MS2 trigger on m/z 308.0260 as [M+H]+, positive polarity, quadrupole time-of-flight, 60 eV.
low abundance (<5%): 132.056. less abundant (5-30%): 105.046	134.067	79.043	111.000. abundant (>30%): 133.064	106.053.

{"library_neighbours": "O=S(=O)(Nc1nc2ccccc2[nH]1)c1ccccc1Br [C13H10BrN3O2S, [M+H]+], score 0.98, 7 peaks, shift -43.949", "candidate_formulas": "C13H10ClN3O2S (+1.6 ppm), C16H3F2N3O2 (-2.0 ppm), C14H8F2NO3P (-7.4 ppm); 69 CHNOPSFCl formulas within 10 ppm", "formula": "C13H10ClN3O2S", "fragments": "111.000 C6H4Cl+", "smiles": "O=S(=O)(Nc1nc2ccccc2[nH]1)c1cccc(Cl)c1"}
